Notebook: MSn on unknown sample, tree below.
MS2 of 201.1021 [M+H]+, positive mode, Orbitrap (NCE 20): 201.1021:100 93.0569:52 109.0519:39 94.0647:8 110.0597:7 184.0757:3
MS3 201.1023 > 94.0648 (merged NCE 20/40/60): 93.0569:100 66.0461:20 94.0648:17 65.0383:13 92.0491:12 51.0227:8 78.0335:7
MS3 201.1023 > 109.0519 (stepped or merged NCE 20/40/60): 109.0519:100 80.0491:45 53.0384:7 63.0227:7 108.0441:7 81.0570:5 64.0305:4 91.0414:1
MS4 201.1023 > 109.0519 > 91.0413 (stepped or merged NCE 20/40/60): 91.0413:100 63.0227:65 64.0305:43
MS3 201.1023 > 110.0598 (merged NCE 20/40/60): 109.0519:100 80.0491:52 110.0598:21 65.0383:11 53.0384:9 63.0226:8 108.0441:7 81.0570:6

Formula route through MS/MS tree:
C12H13N2O+ -(C6H5NO)-> C6H8N+
C12H13N2O+ -(C6H6N)-> C6H7NO+ -(H2O)-> C6H5N+
C12H13N2O+ -(C6H5N)-> C6H8NO+
FORMULA	C12H12N2O
SMILES	Oc1ccccc1NCc1ccccn1
